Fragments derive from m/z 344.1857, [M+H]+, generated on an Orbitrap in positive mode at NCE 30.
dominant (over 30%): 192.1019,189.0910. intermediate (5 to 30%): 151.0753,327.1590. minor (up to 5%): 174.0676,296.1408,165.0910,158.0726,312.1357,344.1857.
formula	C20H25NO4
smiles	c1(CC2NCCc3cc(OC)c(OC)cc32)ccc(OC)c(OC)c1
name	Tetrahydropapaverine
